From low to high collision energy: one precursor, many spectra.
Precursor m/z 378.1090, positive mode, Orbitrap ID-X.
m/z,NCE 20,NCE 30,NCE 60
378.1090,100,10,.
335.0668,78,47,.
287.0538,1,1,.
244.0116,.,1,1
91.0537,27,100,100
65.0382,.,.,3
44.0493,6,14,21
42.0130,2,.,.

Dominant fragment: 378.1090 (C21H20N3S2+) at low energy, 91.0537 (C7H7+) at high energy.
ADDUCT	[M+H]+
FRAGMENTS	335.0668 C19H15N2S2+; 91.0537 C7H7+; 44.0493 C2H6N+
FORMULA	C21H19N3S2
SMILES	CN1CCc2nc(SCc3ccccc3)c(C#N)c(-c3cccs3)c2C1
NAME	2-(benzylsulfanyl)-6-methyl-4-(2-thienyl)-5,6,7,8-tetrahydro[1,6]naphthyridine-3-carbonitrile
